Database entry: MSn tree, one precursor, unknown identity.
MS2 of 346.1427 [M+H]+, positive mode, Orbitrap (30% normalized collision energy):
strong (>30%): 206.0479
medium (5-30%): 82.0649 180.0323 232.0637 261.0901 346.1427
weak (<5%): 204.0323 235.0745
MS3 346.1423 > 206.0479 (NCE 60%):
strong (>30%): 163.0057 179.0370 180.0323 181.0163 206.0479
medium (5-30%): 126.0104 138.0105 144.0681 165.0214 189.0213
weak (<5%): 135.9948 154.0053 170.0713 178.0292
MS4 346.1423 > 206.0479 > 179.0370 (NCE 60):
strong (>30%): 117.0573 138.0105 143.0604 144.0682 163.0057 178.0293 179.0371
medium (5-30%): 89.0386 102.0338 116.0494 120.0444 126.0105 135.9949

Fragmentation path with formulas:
C17H21ClN5O+ -(C7H12N2O)-> C10H9ClN3+ -(CHN)-> C9H8ClN2+
1. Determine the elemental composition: C17H20ClN5O
2. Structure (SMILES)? O=C(CN1CCN(c2ccc3cc(Cl)cnc3n2)CC1)NC1CC1
3. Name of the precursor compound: 2-[4-(6-chloro-1,8-naphthyridin-2-yl)piperazin-1-yl]-N-cyclopropylacetamide
